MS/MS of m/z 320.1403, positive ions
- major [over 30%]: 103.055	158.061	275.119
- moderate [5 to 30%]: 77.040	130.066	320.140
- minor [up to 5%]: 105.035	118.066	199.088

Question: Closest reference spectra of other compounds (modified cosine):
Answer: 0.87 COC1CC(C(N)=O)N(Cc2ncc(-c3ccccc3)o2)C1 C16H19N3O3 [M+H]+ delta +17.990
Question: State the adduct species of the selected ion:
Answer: [M+H]+
Question: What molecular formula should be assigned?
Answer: C19H17N3O2
Question: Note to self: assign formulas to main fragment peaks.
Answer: 275.119 C18H15N2O+, 158.061 C10H8NO+, 103.055 C8H7+
Question: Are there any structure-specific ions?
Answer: 77.040 = phenyl
Question: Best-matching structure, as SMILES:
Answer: NC(=O)C1Cc2ccccc2N1Cc1coc(-c2ccccc2)n1
Question: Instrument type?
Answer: Bruker timsTOF Pro 2
Question: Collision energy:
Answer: 20/40/60 eV combined
Question: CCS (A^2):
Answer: 174.3
